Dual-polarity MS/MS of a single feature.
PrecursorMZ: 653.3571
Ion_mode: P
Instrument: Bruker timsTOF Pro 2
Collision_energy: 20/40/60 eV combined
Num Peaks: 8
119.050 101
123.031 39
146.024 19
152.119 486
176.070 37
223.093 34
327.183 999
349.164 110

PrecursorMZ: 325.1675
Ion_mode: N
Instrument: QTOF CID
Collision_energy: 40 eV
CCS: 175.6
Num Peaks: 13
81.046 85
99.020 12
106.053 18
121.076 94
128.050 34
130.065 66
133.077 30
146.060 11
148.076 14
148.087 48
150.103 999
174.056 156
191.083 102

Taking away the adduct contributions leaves 326.1749 from 653.3571 as [2M+H]+, 326.1748 from 325.1675 as [M-H]-.
Question: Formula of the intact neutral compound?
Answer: C18H22N4O2
Question: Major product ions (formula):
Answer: from the [2M+H]+ precursor, 327.183 C18H23N4O2+; 176.070 C10H10NO2+; 152.119 C8H14N3+; 119.050 C8H7O+
Question: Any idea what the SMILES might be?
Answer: Cc1ccccc1C(=O)NCC(=O)N1CCCC(c2ccn[nH]2)C1
